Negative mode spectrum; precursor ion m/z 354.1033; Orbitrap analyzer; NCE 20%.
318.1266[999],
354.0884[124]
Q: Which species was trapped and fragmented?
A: [M+Cl]-
Q: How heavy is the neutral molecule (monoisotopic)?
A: 319.1339
Q: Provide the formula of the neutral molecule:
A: C18H22ClNO2
Q: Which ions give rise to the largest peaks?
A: 318.1266 C18H21ClNO2-
Q: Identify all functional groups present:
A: amide, ketone, benzene ring, aryl chloride
Q: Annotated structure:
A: Cc1ccc(NC(=O)C23CCC(C)(C(=O)C2)C3(C)C)cc1Cl
